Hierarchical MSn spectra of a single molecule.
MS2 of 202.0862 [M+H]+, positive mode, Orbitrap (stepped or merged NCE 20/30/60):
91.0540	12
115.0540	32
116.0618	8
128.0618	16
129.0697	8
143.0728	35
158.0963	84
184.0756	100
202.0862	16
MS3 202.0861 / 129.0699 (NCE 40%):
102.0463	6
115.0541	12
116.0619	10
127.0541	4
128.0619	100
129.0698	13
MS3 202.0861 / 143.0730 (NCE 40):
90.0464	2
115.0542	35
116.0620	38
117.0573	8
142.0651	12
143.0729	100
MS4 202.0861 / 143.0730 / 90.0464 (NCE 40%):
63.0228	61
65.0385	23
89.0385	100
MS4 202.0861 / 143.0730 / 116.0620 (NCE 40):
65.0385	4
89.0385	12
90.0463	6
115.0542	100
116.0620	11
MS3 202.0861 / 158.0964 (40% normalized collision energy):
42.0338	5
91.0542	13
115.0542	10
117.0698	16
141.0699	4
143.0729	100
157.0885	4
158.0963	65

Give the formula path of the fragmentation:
C12H12NO2+, minus C2H3O2 gives C10H9N+, minus C3H3N gives C7H6+
C12H12NO2+, minus C2H3O2 gives C10H9N+, minus CHN gives C9H8+
C12H12NO2+, minus CO2 gives C11H12N+
- Anyone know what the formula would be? C12H11NO2
- Structural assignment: Cn1ccc(C(=O)O)c1-c1ccccc1
